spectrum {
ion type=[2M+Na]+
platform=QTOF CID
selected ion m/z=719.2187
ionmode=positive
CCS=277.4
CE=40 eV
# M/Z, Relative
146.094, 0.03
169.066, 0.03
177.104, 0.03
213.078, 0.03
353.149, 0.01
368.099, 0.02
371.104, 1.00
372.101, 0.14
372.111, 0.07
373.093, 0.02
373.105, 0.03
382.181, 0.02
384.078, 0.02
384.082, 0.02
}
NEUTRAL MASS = 348.1144
FORMULA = C17H20N2O4S
SMILES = C(=O)(c1coc(S(N)(=O)=O)c1)N1CCc2cc(C(C)(C)C)ccc21
